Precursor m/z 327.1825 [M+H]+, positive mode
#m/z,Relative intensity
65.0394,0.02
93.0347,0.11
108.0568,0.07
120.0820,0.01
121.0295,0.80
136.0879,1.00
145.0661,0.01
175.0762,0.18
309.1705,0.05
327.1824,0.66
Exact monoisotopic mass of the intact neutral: 326.1743. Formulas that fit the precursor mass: C11H22N10S (+0.8 ppm), C18H22N4O2 (+2.9 ppm), C14H27FO7 (+3.5 ppm), C16H32Cl2O2 (-8.3 ppm), C23H22N2 (-9.4 ppm); 32 CHNOPSFCl formulas within 10 ppm. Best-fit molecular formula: C18H22N4O2. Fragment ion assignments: 309.1705 C18H21N4O+, 175.0762 C11H11O2+, 136.0879 C7H10N3+, 121.0295 C7H5O2+, 108.0568 C5H6N3+, 93.0347 C6H5O+. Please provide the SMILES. O=C(NCCc1nnc2n1CCC2)c1ccc(OCC2CC2)cc1. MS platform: Bruker timsTOF Pro 2. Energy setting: stepped 20/40/60 eV. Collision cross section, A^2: 191.4.
